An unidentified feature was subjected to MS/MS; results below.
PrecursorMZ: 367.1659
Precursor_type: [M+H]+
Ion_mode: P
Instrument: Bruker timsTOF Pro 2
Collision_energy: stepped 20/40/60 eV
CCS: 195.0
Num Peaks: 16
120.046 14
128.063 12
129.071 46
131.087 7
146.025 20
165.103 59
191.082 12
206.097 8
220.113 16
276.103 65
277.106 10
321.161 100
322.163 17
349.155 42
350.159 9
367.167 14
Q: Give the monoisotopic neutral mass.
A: 366.1580
Q: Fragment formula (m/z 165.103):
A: C9H13N2O+
Q: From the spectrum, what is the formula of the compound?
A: C21H22N2O4
Q: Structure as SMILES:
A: CN(C)C(=O)c1cccc(NC(=O)CC2(C(=O)O)Cc3ccccc3C2)c1
Q: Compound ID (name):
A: 2-({[3-(dimethylcarbamoyl)phenyl]carbamoyl}methyl)-2,3-dihydro-1H-indene-2-carboxylic acid
